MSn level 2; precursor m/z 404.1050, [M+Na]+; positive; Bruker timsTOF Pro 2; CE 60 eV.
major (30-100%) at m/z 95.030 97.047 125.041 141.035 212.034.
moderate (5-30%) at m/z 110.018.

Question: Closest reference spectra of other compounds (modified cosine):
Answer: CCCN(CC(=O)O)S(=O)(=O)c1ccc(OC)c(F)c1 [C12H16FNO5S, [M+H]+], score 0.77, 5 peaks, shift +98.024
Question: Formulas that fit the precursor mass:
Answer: C17H20FN3O4S (-0.2 ppm), C20H19N3O3S (+2.8 ppm), C15H17F2N7OS (-6.7 ppm), C17H21ClFN5S (-8.5 ppm); 126 CHNOPSFCl formulas within 10 ppm
Question: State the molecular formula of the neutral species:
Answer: C17H20FN3O4S
Question: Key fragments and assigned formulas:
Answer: 125.041 C7H6FO+, 95.030 C6H4F+
Question: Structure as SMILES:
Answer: Fc1cc(S(=O)(=O)NC2(c3noc(C4CC4)n3)CCCC2)ccc1OC
